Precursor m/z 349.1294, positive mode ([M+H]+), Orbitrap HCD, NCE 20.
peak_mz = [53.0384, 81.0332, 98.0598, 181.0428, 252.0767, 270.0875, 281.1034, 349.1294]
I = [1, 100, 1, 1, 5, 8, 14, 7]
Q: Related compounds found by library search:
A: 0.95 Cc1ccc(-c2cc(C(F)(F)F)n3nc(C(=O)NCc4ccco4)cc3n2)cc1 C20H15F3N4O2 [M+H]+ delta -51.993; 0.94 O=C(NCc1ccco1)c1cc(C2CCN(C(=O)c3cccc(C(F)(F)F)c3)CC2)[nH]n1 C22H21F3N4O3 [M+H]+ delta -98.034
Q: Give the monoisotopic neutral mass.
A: 348.1222
Q: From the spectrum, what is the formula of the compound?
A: C19H16N4O3
Q: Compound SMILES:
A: Cc1nn(-c2ccccc2)c2[nH]cc(C(=O)NCc3ccco3)c(=O)c12
